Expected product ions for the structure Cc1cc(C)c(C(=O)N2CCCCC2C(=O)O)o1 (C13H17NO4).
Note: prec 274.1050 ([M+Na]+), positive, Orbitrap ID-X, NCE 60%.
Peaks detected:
strong (>30%): 70.065 [C4H8N+] 57.070 [C4H9+] 88.075 [C4H10NO+] 44.049 [C2H6N+] 84.080 [C5H10N+]
medium (5-30%): 42.034 [C2H4N+] 41.038 [C3H5+] 45.033 [C2H5O+]
